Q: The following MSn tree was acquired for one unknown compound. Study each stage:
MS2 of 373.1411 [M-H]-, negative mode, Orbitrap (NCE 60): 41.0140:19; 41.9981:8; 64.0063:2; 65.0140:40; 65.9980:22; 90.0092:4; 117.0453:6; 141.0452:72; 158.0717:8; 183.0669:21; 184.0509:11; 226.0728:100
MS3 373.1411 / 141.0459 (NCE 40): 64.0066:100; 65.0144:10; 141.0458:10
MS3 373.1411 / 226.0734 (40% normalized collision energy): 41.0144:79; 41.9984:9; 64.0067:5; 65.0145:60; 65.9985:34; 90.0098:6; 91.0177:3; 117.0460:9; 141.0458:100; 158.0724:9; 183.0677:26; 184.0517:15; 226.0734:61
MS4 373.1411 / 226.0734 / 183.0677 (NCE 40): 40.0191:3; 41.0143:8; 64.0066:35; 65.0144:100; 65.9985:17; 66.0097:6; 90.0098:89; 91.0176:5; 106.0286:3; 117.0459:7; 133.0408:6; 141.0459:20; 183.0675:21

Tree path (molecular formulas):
C20H17N6O2-, minus C9H9NO gives C11H8N5O-, minus CHNO gives C10H7N4-
{"formula": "C20H18N6O2", "smiles": "c12nc(NC(CC(N)=O)c3ccccc3)[nH]c(=O)c1cnn2-c1ccccc1"}
